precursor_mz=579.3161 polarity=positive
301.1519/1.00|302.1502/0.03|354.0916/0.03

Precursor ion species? [2M+Na]+
Neutral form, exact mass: 278.1630
What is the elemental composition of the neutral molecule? C15H22N2O3
Exercise: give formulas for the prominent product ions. 301.1519 C15H22N2NaO3+
Equivalents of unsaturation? 6
Instrument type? Bruker timsTOF Pro 2
CE: 20 eV
Collision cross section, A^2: 248.4
